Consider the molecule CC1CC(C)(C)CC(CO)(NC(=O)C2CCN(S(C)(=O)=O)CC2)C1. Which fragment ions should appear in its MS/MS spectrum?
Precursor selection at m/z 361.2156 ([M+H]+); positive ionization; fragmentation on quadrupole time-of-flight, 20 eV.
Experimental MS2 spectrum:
peak 137.1328 15 C10H17+
peak 162.0586 13 C6H12NO2S+
peak 190.0538 53 C7H12NO3S+
peak 192.0513 3
peak 207.0805 100
peak 209.0765 6
peak 343.2058 7 C17H31N2O3S+
peak 361.2165 82 C17H33N2O4S+
CCS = 177.4
